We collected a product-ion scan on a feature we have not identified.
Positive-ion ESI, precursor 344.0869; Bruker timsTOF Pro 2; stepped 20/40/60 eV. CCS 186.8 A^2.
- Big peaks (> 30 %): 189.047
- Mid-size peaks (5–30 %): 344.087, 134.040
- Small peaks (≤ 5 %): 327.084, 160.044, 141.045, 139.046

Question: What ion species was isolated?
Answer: [M+H]+
Question: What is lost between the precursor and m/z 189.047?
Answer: C7H9NOS
Question: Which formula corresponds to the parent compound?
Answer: C17H14FN3O2S
Question: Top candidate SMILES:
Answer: CS(=O)c1ccc(NC(=O)c2ccn(-c3ccccc3F)n2)cc1
